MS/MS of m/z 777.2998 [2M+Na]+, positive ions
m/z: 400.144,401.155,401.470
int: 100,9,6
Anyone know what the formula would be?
C19H21F2N3O3
What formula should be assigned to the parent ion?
C38H42F4N6NaO6+
Instrument:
Bruker timsTOF Pro 2
CE:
60 eV
CCS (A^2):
260.7
